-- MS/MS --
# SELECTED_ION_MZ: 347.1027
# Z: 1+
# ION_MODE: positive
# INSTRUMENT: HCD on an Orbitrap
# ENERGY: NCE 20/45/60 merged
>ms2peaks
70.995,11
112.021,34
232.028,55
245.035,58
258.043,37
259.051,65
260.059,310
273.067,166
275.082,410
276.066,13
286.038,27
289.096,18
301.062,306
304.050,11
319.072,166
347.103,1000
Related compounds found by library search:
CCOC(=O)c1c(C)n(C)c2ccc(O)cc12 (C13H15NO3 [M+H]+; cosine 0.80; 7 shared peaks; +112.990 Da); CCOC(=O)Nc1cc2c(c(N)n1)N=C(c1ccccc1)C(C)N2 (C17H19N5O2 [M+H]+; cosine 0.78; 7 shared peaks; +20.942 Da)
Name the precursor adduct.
[M+H]+
So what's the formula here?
C15H17F3N2O2S
functional_groups:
ester, pyridine, thiophene, trifluoromethyl
Structure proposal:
CCOC(=O)c1sc2nc(C(C)(C)C)cc(C(F)(F)F)c2c1N
